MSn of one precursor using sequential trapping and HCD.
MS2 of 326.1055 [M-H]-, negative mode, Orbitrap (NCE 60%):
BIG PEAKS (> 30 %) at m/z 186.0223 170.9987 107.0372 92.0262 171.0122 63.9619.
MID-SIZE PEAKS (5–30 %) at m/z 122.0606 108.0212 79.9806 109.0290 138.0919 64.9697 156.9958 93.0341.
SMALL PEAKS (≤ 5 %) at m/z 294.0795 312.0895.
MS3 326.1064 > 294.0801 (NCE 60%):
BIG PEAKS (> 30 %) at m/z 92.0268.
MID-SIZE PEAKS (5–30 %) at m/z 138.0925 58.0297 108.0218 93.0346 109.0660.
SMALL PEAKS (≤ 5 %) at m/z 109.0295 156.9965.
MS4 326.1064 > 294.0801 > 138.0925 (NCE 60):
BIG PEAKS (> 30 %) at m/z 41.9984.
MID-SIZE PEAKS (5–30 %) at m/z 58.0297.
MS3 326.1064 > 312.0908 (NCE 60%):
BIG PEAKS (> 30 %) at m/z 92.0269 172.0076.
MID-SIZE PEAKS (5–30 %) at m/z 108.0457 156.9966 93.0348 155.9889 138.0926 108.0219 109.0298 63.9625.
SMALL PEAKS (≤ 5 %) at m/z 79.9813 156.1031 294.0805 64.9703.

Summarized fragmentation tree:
C15H20NO5S- -(CH4O)-> C14H16NO4S- -(C6H4O3S)-> C8H12NO-
C15H20NO5S- -(CH2)-> C14H18NO5S-
FORMULA	C15H21NO5S
SMILES	COc1cccc(S(=O)(=O)N2CCC(CCC(=O)O)CC2)c1
